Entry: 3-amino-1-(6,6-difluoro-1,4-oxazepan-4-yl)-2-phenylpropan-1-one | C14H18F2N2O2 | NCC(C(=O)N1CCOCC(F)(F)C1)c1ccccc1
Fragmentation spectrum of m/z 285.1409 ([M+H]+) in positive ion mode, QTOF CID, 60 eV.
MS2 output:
peak_mz = [68.0503,74.0045,77.0386,88.0561,91.0547,103.0539,105.0709,118.0669,120.0262,120.0620,130.0654,138.0727]
int = [7,12,5,26,100,20,5,9,14,10,3,15]
label = ["C4H6N+","","C6H5+","C4H7FN+","C7H7+","C8H7+","C5H10FO+","C5H9FNO+","C4H4F2NO+","C5H8F2N+","C9H8N+","C5H10F2NO+"]
Collision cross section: 163.5
